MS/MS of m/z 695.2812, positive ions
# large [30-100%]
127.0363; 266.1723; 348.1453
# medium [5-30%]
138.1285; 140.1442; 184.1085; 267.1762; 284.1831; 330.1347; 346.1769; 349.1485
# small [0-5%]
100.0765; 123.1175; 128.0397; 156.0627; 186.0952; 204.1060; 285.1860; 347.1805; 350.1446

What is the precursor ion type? [2M+H]+. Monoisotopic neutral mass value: 347.1367. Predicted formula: C16H23F2NO3S. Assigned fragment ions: 186.0952 C9H16NOS+, 140.1442 C9H18N+, 138.1285 C9H16N+. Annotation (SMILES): c1(CS(=O)(=O)NCC2(CCO)CCCCC2)c(F)cccc1F. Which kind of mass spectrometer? Bruker timsTOF Pro 2. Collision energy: stepped 20/40/60 eV. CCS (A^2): 245.8.
